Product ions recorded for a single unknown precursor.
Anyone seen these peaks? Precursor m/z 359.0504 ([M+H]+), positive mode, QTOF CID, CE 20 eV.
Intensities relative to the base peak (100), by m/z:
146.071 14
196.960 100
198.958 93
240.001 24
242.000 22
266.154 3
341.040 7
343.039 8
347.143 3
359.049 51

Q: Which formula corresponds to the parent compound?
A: C16H15BrN4O
Q: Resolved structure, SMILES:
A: Cc1ccc(Br)cc1C(=O)NCCNc1ccc(C#N)cn1
